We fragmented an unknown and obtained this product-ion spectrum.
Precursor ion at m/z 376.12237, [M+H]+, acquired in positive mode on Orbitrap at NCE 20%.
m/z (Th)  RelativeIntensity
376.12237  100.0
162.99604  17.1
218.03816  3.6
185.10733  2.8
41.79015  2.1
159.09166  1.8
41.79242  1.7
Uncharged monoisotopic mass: 375.1154
Looking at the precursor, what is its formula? C20H18N5OS+
Q: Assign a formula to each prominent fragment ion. 218.03816 C10H8N3OS+, 162.99604 C7H3N2OS+
Peak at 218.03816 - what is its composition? C10H8N3OS+
The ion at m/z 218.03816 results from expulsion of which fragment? C10H10N2
Suggest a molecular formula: C20H17N5OS
Rings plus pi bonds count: 15
functional_groups: amide; benzene ring; imidazole
Structure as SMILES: O=C(c1ccc2nsnc2c1)N1CC(n2c(C3CC3)nc3ccccc32)C1
